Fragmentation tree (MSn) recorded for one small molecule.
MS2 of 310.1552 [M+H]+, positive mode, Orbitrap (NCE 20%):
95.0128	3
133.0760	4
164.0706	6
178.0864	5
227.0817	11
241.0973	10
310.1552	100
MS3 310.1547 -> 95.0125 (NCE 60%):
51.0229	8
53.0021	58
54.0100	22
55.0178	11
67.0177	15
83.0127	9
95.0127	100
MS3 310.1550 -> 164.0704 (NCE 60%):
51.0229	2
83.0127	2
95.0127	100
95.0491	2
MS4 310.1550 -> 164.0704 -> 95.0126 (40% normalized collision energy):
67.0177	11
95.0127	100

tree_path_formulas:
C18H20N3O2+ -(C13H17N3)-> C5H3O2+
C18H20N3O2+ -(C9H10N2)-> C9H10NO2+ -(C4H7N)-> C5H3O2+
{"formula": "C18H19N3O2", "smiles": "Cn1c(C2CCCCN2C(=O)c2ccco2)nc2ccccc21"}
